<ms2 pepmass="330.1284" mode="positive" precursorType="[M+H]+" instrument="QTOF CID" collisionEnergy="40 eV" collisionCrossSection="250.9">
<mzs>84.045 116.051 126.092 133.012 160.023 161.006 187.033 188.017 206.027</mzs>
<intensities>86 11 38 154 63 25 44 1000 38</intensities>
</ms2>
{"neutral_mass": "329.1198", "fragments": "188.017 C10H6NOS+, 160.023 C9H6NS+, 84.045 C4H6NO+", "formula": "C17H19N3O2S", "smiles": "CC(C)N1CCC(NC(=O)c2ncsc2-c2ccccc2)C1=O"}
